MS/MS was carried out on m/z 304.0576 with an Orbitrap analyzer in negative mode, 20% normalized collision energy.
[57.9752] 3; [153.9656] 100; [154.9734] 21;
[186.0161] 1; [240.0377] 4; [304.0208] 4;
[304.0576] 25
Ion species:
[M-H]-
Identify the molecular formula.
C14H15N3OS2
Determine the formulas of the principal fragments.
154.9734 C5H3N2S2-, 153.9656 C5H2N2S2-
What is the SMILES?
COc1c(C)cnc(CSc2nc3sccc3[nH]2)c1C
